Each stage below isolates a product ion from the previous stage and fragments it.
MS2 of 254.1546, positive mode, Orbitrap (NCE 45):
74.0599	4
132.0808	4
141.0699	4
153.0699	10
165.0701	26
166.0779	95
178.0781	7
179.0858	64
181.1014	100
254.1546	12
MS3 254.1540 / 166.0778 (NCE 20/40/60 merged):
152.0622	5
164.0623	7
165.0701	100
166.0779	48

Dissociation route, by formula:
C17H20NO+, minus C4H10NO gives C13H10+
adduct	[M+H]+
formula	C17H19NO
class	Organic nitrogen compounds > Organonitrogen compounds > Amines
name	Nefopam
smiles	CN1CCOC(c2ccccc2)c2ccccc2C1
